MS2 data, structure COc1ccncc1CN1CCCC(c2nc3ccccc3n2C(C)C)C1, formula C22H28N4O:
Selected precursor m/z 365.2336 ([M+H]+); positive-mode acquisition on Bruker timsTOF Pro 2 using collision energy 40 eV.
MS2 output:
strong (>30%): 92.050 [C6H6N+] 122.060 [C7H8NO+]
medium (5-30%): 124.076 [C7H10NO+] 135.044 145.077 [C9H9N2+] 165.102 [C9H13N2O+] 173.108 [C11H13N2+] 187.123 [C12H15N2+] 200.119 [C12H14N3+] 215.155 [C14H19N2+] 216.150 [C13H18N3+] 242.166 [C15H20N3+] 323.187 [C19H23N4O+] 365.234 [C22H29N4O+]
weak (<5%): 159.092 [C10H11N2+] 171.092 [C11H11N2+] 185.107 [C12H13N2+] 213.139 [C14H17N2+] 214.136 [C13H16N3+] 256.181 [C16H22N3+]
Ion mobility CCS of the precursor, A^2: 188.5
